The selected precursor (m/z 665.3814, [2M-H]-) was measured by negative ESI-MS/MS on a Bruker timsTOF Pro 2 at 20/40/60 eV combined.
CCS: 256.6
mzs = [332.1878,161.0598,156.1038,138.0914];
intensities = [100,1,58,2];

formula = C19H27NO4
smiles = COc1ccccc1C(C)CC(=O)N1CCCCC1CCC(=O)O
